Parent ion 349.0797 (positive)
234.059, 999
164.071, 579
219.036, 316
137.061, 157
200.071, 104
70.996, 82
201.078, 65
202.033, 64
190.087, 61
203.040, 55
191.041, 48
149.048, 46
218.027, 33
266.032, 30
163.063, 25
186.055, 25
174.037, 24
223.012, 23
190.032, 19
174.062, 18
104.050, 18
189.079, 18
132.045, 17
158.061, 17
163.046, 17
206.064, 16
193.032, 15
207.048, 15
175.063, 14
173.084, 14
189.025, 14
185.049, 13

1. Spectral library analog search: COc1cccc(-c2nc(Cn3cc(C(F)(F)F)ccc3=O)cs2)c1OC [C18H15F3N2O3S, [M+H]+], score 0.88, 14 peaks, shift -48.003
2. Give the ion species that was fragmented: [M+H]+
3. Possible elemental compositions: C11H19ClF2N2O4S (+0.6 ppm), C15H16N4O2S2 (+2.7 ppm), C12H20ClF3N2S2 (+4.5 ppm), C11H22ClO8P (-4.8 ppm); 119 CHNOPSFCl formulas within 10 ppm
4. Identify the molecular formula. C15H16N4O2S2
5. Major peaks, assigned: 234.059 C12H12NO2S+; 218.027 C11H8NO2S+; 202.033 C11H8NOS+; 137.061 C8H9O2+
6. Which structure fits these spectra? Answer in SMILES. COc1cccc(-c2nc(CSc3nnc(C)[nH]3)cs2)c1OC
7. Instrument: Bruker timsTOF Pro 2
8. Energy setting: 40 eV
9. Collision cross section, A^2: 174.2
